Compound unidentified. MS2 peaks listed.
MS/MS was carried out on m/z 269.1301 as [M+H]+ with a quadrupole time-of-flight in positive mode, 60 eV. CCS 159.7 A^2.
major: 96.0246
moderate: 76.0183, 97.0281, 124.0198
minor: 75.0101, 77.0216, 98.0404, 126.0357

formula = C13H17FN2O3
smiles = COCCC1COCCN1C(=O)c1cncc(F)c1
